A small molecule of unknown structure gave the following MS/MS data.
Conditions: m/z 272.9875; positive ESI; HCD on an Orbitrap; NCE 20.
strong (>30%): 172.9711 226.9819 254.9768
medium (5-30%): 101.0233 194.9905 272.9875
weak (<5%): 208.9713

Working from [M+H]+: M = 272.9875 - 1.0073 = 271.9802 Da.
Elemental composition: C9H9BrN2O3, +2.1 ppm, RDBE 6.
How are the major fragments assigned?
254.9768 C9H8BrN2O2+, loss of water (H2O)
226.9819 C8H8BrN2O+, loss of formic acid (or H2O + CO) (CH2O2)
208.9713 C8H6BrN2+, loss of CH4O3
172.9711 C5H6BrN2+, loss of C4H4O3
101.0233 C4H5O3+, loss of C5H5BrN2
Bond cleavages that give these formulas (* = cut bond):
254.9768 *C(=O)CCC(=O)Nc1ccc(Br)cn1
226.9819 *CCC(=O)Nc1ccc(Br)cn1
172.9711 *Nc1ccc(Br)cn1
101.0233 *C(=O)CCC(=O)O
Identified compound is Bikinin; C9H9BrN2O3; O=C(O)CCC(=O)Nc1ccc(Br)cn1
Class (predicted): N-arylamides
